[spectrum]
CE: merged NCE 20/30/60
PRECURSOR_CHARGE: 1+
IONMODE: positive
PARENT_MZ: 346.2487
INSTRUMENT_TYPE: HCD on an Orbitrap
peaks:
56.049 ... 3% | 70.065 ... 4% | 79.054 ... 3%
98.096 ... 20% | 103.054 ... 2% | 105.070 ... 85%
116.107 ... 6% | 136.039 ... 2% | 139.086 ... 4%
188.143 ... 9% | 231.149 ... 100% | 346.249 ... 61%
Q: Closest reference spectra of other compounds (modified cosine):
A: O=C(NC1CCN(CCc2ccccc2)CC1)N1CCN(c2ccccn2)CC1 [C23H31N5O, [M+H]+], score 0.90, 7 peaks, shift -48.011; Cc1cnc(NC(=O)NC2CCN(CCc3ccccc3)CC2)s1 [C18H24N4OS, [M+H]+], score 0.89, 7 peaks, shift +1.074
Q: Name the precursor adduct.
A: [M+H]+
Q: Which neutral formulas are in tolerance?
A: C20H31N3O2 (-0.6 ppm), C13H31N9S (-2.6 ppm), C17H32FN3O3 (-3.9 ppm); 7 CHNOPSFCl formulas within 5 ppm
Q: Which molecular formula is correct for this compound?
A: C20H31N3O2
Q: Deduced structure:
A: CC1(O)CCCN(C(=O)NC2CCN(CCc3ccccc3)CC2)C1
